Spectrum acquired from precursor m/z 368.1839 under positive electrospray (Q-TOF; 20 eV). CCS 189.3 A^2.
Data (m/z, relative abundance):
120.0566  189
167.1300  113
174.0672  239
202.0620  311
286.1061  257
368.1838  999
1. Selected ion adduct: [M+H]+
2. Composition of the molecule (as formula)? C18H21N7O2
3. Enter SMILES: O=C(CCc1nc(-c2ccccn2)no1)Nc1ncn(C2CCCCC2)n1
